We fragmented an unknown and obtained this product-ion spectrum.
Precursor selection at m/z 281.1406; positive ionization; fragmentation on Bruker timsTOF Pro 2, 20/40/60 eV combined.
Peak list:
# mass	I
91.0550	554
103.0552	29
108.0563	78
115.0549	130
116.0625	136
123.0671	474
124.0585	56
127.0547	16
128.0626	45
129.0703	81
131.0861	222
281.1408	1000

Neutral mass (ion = [M+H]+): 281.1406 - 1.0073 = 280.1333 Da.
formula_candidates=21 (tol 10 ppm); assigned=C16H16N4O; error=+3.3 ppm; rdbe=11
Top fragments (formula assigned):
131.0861 C10H11+, loss of C6H6N4O
129.0703 C10H9+, loss of C6H8N4O
123.0671 C5H7N4+, loss of C11H10O
116.0625 C9H8+, loss of C7H9N4O
115.0549 C9H7+, loss of C7H10N4O
91.0550 C7H7+, loss of C9H10N4O; benzyl/tropylium
Likely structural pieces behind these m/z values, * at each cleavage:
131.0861 *CC1CC1c1ccccc1
129.0703 *CC1CC1c1ccccc1
116.0625 *C1CC1c1ccccc1
115.0549 *C1CC1c1ccccc1
Candidate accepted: c1(CC2CC2c2ccccc2)nc(-c2nccn2C)no1, C16H16N4O.
